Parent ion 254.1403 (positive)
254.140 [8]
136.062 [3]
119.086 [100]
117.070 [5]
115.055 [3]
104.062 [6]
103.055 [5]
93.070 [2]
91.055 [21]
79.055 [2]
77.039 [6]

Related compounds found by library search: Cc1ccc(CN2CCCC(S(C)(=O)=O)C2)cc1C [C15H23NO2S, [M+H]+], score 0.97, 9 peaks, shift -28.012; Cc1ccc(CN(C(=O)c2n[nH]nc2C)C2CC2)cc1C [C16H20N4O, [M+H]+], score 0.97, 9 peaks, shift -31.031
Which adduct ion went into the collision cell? [M+H]+
Uncharged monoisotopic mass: 253.1327
Identify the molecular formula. C14H15N5
Formula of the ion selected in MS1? C14H16N5+
Characteristic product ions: 136.062 = protonated adenine, 91.055 = benzyl/tropylium, 77.039 = phenyl
SMILES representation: Cc1ccc(C)c(Cn2cnc3c(N)ncnc32)c1
Which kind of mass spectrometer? Bruker timsTOF Pro 2
Collision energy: 20/40/60 eV combined
CCS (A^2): 161.4
